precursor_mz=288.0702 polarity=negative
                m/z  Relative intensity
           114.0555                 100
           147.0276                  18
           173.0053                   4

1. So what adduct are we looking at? [M-H]-
2. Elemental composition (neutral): C15H15NO3S
3. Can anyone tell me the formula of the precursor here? C15H14NO3S-
4. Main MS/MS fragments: 173.0053 C10H5OS-; 147.0276 C9H7S-; 114.0555 C5H8NO2-
5. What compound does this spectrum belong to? 1-[2-(1-benzothiophen-3-yl)acetyl]pyrrolidine-3-carboxylic acid
6. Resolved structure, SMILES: O=C(O)C1CCN(C(=O)Cc2csc3ccccc23)C1
7. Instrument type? Bruker timsTOF Pro 2
8. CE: 40 eV
9. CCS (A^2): 179.2
